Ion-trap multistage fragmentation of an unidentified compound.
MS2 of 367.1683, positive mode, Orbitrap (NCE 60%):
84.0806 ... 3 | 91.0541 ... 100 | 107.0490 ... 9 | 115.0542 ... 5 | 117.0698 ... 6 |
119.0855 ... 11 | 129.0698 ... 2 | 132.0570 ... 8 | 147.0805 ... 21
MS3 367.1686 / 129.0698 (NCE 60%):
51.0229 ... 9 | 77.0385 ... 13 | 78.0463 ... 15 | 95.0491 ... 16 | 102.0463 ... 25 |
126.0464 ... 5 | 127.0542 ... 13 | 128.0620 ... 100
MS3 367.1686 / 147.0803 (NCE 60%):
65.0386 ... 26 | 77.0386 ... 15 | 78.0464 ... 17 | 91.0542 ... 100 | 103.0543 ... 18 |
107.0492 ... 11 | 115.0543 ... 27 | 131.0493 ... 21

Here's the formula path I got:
C18H27N2O4S+, minus C8H18N2O4S gives C10H9+
C18H27N2O4S+, minus C8H16N2O3S gives C10H11O+
Adduct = [M+H]+
Formula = C18H26N2O4S
Smiles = CCS(=O)(=O)N1CCC(NC(=O)C2(c3ccccc3OC)CC2)CC1
